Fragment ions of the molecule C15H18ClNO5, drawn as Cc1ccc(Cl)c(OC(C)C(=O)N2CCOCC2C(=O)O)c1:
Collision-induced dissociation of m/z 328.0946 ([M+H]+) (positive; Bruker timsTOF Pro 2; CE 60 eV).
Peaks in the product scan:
86.061   506; 89.039   323; 91.055   131; 99.000   218; 103.055   128; 105.070   438; 125.015   1000; 134.073   177
Ion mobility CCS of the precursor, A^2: 170.7
